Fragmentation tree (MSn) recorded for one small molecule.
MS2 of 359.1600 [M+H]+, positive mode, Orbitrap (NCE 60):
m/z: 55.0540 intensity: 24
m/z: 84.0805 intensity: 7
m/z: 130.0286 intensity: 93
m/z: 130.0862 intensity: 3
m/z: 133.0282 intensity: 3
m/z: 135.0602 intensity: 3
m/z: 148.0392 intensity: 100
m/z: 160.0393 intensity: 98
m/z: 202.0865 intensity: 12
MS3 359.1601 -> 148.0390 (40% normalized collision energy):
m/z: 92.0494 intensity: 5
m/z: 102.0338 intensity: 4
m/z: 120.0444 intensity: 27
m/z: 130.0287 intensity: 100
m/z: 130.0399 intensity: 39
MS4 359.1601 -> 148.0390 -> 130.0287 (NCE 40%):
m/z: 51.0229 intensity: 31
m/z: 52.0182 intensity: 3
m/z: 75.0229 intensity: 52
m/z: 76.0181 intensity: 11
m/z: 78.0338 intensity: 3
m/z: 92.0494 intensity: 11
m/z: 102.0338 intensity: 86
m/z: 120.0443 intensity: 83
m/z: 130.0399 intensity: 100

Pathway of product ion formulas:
C19H23N2O5+ -(C11H17NO3)-> C8H6NO2+ -(H2O)-> C8H4NO+
Composition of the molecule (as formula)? C19H22N2O5. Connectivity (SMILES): CC(C)C(C(=O)N1CCC(C)(C(=O)O)C1)N1C(=O)c2ccccc2C1=O.
